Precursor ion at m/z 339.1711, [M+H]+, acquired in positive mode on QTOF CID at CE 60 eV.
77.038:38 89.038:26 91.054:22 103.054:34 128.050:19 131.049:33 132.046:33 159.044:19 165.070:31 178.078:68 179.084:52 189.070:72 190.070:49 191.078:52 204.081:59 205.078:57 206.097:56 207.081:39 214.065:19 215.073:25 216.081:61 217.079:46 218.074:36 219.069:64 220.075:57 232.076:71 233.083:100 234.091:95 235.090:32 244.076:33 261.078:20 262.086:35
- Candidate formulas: C17H23FN2O4 (-1.1 ppm), C20H22N2O3 (+2.3 ppm), C13H27N2O6P (+9.3 ppm); 45 CHNOPSFCl formulas within 10 ppm
- Neutral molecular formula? C20H22N2O3
- Total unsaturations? 11
- Which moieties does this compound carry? amide, methoxy, tertiary amine, benzene ring, furan
- Structure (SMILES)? COCc1cccc(NC(=O)c2oc3ccccc3c2CN(C)C)c1
